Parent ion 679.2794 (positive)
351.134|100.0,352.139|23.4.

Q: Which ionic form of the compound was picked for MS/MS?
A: [2M+Na]+
Q: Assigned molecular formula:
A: C16H17FN6O
Q: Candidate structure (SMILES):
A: Fc1ccc(-c2nnc(CN3CCCC3Cn3cncn3)o2)cc1
Q: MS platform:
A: Bruker timsTOF Pro 2
Q: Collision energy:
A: stepped 20/40/60 eV
Q: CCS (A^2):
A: 246.5
